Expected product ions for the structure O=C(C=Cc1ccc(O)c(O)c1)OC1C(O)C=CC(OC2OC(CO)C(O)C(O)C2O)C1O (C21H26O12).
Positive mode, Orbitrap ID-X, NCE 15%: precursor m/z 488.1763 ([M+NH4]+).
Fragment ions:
[309.0973, 100] [C15H17O7+];
[291.0867, 92] [C15H15O6+];
[163.0392, 60] [C9H7O3+];
[181.0498, 9] [C9H9O4+];
[111.0441, 4] [C6H7O2+];
[273.0762, 3] [C15H13O5+]
